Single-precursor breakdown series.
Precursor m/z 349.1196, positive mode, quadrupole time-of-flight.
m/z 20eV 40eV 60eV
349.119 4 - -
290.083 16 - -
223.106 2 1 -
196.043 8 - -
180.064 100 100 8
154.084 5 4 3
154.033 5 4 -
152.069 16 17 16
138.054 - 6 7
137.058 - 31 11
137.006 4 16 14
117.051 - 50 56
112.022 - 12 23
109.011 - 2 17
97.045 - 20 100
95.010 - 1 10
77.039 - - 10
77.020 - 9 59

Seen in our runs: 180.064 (C7H9F3NO+) tops the low-energy scan, 97.045 (C6H6F+) tops the high-energy scan.
adduct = [M+H]+
fragments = 290.083 C13H15F3NOS+; 180.064 C7H9F3NO+; 152.069 C6H9F3N+; 137.058 C6H8F3+; 137.006 C7H5OS+; 117.051 C6H7F2+; 112.022 C5H6NS+; 109.011 C6H5S+
formula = C15H19F3N2O2S
smiles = CC(=O)NC(CC(=O)N1CCCC(C(F)(F)F)C1)c1cccs1
